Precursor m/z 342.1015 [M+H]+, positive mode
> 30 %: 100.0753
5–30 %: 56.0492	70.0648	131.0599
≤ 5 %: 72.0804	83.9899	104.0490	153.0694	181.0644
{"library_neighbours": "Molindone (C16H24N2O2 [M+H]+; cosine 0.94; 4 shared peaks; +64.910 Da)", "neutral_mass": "341.0946", "formula": "C16H15N5O2S", "diagnostic_ions": "100.0753 = methylene-morpholinium", "rdbe": "12", "groups": "tertiary amine; benzene ring; morpholine; furan", "smiles": "c1ccc2oc(-c3nn4c(CN5CCOCC5)nnc4s3)cc2c1", "name": "6-(1-benzofuran-2-yl)-3-(morpholin-4-ylmethyl)[1,2,4]triazolo[3,4-b][1,3,4]thiadiazole", "instrument": "Orbitrap ID-X", "collision_energy": "NCE 60%"}
